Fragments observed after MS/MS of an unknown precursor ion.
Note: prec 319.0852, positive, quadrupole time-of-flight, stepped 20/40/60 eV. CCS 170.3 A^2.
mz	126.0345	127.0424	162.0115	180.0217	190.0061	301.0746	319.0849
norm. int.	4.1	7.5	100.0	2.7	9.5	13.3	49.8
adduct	[M+H]+
formula	C16H15ClN2O3
smiles	O=C(O)C1CCCN(C(=O)c2ccc3ccc(Cl)cc3n2)C1
